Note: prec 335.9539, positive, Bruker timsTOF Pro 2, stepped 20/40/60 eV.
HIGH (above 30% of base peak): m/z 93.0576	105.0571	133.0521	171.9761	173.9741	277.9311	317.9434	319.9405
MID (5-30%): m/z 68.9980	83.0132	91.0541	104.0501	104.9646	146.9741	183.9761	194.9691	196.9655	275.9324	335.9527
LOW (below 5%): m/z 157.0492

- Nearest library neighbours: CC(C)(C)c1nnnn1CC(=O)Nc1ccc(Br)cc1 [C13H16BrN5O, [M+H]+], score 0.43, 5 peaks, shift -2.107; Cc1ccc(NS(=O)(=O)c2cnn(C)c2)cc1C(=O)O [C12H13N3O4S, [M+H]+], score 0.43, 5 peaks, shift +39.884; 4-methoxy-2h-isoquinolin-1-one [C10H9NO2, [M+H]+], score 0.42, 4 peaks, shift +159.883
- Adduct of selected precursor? [M+H]+
- Empirical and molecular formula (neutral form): C10H10BrNO5S
- Identify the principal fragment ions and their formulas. 317.9434 C10H9BrNO4S+, 275.9324 C8H7BrNO3S+, 171.9761 C6H7BrN+, 133.0521 C8H7NO+, 105.0571 C7H7N+, 104.9646 C2HO3S+, 104.0501 C7H6N+, 93.0576 C6H7N+
- Functional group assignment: carboxylic acid, amide, sulfone, benzene ring, aryl bromide
- Proposed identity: 2-{[(4-bromophenyl)carbamoyl]methanesulfonyl}acetic acid
- Any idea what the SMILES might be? O=C(O)CS(=O)(=O)CC(=O)Nc1ccc(Br)cc1
